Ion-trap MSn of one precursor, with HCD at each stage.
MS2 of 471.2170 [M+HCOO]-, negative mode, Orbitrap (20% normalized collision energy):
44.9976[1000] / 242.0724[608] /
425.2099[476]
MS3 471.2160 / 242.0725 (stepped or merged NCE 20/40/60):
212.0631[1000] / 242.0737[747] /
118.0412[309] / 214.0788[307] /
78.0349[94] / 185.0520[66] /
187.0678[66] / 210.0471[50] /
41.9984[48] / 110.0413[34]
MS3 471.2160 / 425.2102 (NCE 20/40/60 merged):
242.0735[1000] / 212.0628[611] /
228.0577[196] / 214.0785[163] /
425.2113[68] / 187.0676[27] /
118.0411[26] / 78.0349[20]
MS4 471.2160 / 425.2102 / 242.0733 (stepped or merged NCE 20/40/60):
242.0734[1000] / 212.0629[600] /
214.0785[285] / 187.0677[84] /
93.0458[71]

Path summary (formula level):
C23H28FN6O4-, minus CH2O2 gives C22H26FN6O2-, minus C9H17N3O gives C13H9FN3O-
- Neutral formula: C22H27FN6O2
- Common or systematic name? N-[2-(4-ETHYLPIPERAZIN-1-YL)ETHYL]-2-[3-(4-FLUOROPHENYL)-2-OXO-1H,2H,3H-IMIDAZO[4,5-B]PYRIDIN-1-YL]ACETAMIDE
- Structure, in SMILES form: CCN1CCN(CCNC(=O)Cn2c(=O)n(-c3ccc(F)cc3)c3ncccc32)CC1
